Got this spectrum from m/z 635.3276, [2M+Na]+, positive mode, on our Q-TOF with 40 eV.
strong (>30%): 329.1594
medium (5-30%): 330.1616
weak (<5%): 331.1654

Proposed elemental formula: C15H22N4O3
Exercise: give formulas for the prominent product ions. 329.1594 C15H22N4NaO3+
From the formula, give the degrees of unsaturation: 7
